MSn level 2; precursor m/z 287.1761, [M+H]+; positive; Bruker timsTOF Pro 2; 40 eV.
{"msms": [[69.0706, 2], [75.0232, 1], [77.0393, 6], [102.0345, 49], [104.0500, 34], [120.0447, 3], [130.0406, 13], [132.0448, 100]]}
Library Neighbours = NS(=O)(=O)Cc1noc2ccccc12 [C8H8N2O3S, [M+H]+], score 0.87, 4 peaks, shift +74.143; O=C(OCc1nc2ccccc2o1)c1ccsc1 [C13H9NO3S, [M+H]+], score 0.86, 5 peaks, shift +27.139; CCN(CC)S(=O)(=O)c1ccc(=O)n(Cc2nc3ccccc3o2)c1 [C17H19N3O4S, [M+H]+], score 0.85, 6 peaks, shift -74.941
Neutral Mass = 286.1681
Formula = C17H22N2O2
Precursor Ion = C17H23N2O2+
Fragments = 132.0448 C8H6NO+, 104.0500 C7H6N+, 102.0345 C7H4N+
Diagnostic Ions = 77.0393 = phenyl
Name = 2-(3-cyanophenoxy)-N-cyclooctylacetamide
Smiles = N#Cc1cccc(OCC(=O)NC2CCCCCCC2)c1
